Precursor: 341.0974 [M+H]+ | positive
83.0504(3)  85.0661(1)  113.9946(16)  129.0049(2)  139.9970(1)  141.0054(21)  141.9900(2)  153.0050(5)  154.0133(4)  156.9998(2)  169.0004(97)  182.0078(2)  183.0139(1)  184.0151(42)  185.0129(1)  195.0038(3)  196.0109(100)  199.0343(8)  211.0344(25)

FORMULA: C15H17FN2O4S
GROUPS: amide, methoxy, benzene ring, thiazole, aryl fluoride
SMILES: COc1cc(F)cc2sc(NC(=O)COCC3CCOC3)nc12
NAME: N-(6-fluoro-4-methoxy-1,3-benzothiazol-2-yl)-2-[(oxolan-3-yl)methoxy]acetamide
INSTRUMENT: Bruker timsTOF Pro 2
COLLISION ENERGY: 60 eV
CCS: 172.6
